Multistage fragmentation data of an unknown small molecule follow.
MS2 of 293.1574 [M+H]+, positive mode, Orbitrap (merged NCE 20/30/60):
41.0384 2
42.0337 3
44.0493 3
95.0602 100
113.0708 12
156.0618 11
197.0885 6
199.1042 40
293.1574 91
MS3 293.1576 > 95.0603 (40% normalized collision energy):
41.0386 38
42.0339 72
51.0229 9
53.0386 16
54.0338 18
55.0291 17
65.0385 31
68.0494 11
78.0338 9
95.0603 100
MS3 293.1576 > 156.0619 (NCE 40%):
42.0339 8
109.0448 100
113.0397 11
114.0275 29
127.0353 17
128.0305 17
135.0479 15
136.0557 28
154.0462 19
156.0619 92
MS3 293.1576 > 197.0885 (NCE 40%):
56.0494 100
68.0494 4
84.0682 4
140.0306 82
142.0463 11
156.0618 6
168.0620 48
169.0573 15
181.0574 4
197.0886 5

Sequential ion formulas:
C15H19F2N4+ -(C10H12F2N2)-> C5H7N2+
C15H19F2N4+ -(C7H11N3)-> C8H8F2N+
C15H19F2N4+ -(C5H8N2)-> C10H11F2N2+
What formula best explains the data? C15H18F2N4. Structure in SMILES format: Cc1cc(CN2CCN(c3cccc(F)c3F)CC2)n[nH]1.
